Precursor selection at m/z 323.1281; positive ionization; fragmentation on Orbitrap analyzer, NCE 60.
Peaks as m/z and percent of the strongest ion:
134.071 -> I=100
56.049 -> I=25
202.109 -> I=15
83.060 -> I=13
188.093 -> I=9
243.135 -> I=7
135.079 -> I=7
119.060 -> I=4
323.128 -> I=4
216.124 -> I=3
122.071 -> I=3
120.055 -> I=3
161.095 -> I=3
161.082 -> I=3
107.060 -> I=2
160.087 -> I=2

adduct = [M+H]+
neutral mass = 322.1212
formula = C13H18N6O2S
fragments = 243.135 C12H15N6+, 202.109 C10H12N5+, 188.093 C9H10N5+, 135.079 C7H9N3+, 134.071 C7H8N3+, 119.060 C7H7N2+, 83.060 C4H7N2+, 56.049 C3H6N+
smiles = Cc1nccn1-c1ccc(N2CCN(S(C)(=O)=O)CC2)nn1
